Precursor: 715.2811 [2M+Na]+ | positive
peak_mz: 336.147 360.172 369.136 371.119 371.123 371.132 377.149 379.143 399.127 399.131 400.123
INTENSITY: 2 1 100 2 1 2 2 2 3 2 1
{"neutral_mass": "346.1463", "formula": "C17H22N4O2S", "instrument": "Bruker timsTOF Pro 2", "collision_energy": "20 eV", "ccs": "258.2"}
